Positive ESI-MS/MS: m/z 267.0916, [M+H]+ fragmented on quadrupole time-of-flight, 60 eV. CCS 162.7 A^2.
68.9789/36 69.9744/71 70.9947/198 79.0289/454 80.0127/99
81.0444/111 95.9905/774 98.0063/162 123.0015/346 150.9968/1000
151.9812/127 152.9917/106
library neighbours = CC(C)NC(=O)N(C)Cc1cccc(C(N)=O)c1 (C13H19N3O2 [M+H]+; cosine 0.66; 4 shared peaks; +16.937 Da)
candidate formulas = C11H14N4O2S (+2.2 ppm), C10H16ClF5 (-6.6 ppm), C13H15ClN2O2 (+8.0 ppm); 24 CHNOPSFCl formulas within 10 ppm
formula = C11H14N4O2S
smiles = CC(C)(C)COC(=O)c1sccc1-n1cnnn1
